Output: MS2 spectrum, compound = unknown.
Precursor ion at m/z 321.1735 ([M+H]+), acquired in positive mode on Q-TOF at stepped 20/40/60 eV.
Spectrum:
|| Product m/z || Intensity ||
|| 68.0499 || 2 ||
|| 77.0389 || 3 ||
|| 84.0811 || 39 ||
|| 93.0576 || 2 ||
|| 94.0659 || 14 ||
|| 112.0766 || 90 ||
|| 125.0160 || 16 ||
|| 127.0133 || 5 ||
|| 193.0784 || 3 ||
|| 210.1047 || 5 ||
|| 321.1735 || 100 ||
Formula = C18H25ClN2O
Name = N-{[1-(3-chlorophenyl)cyclopentyl]methyl}piperidine-4-carboxamide
Smiles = O=C(NCC1(c2cccc(Cl)c2)CCCC1)C1CCNCC1
